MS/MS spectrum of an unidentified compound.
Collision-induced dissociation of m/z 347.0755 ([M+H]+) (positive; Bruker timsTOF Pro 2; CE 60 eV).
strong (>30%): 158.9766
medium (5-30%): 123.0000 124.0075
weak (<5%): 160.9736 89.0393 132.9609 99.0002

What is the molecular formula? C15H20Cl2N2OS. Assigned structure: CSCC(=O)NC1CCN(Cc2cc(Cl)cc(Cl)c2)CC1.
